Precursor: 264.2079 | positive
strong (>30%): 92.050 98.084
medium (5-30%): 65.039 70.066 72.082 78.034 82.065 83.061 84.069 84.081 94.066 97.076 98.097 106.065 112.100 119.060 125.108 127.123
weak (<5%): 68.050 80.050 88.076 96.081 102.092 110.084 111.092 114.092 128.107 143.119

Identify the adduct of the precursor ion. [M+H]+
Formulas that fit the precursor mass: C12H26FN3O2 (-1.1 ppm), C13H30NO2P (-3.0 ppm), C15H25N3O (+3.3 ppm), C14H30ClNO (-3.7 ppm), C12H29N3OS (-9.5 ppm); 6 CHNOPSFCl formulas within 10 ppm
What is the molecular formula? C15H25N3O
Propose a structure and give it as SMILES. CCC1CN(Cc2cccnc2)CCN1CC(C)O
Which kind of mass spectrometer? Bruker timsTOF Pro 2
Which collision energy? 60 eV
Collision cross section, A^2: 165.6
